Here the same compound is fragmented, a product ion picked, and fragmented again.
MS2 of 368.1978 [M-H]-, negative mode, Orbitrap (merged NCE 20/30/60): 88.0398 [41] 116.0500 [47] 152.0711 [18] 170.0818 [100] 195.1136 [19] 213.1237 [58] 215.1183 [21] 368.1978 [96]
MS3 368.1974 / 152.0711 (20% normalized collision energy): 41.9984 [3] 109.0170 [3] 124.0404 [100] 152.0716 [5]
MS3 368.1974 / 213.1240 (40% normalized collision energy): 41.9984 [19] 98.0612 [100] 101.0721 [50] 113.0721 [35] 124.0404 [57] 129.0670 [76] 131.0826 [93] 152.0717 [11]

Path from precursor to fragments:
C21H26N3O3-, minus C13H16N2O gives C8H10NO2-
C21H26N3O3-, minus C11H9N gives C10H17N2O3-
Identify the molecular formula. C21H27N3O3. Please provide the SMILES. CC(NC(=O)C1CCC1)C(=O)N1CCOCC1Cc1c[nH]c2ccccc12.
